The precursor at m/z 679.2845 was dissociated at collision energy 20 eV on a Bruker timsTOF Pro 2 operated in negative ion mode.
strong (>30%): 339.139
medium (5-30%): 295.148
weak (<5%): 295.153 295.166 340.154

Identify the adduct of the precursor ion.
[2M-H]-
State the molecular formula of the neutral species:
C16H24N2O4S
Putative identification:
5-(dimethylamino)-1-(4-ethylbenzenesulfonyl)piperidine-3-carboxylic acid
Give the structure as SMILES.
c1cc(S(=O)(=O)N2CC(C(=O)O)CC(N(C)C)C2)ccc1CC
